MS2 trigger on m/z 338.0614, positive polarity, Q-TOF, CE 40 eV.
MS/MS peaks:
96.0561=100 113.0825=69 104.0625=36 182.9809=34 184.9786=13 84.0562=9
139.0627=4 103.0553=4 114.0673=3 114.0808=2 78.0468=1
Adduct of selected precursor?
[M+H]+
Give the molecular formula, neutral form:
C13H16BrN5O
Can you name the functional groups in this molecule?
urea, benzene ring, aryl bromide
Propose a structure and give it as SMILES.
Cc1nc(CNC(=O)NC(C)c2ccc(Br)cc2)n[nH]1
What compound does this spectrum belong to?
1-[1-(4-bromophenyl)ethyl]-3-[(3-methyl-1H-1,2,4-triazol-5-yl)methyl]urea
